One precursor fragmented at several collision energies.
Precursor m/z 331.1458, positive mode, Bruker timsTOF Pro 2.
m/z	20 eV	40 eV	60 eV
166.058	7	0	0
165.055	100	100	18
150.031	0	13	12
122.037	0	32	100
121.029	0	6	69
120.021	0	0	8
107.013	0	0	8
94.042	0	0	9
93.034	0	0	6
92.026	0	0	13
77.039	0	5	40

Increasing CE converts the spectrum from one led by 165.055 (C9H9O3+) to one led by 122.037 (C7H6O2+).
What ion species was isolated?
[M+H]+
Note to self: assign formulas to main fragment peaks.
165.055 C9H9O3+; 150.031 C8H6O3+; 122.037 C7H6O2+; 121.029 C7H5O2+; 92.026 C6H4O+
What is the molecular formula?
C18H19FN2O3
Elucidated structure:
COc1cccc(C(=O)Nc2ccc(F)cc2NC2CC2)c1OC
